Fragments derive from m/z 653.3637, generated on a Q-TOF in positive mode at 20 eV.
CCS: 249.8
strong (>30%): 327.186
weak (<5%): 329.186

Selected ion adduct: [2M+H]+. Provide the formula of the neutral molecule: C15H26N4O2S.
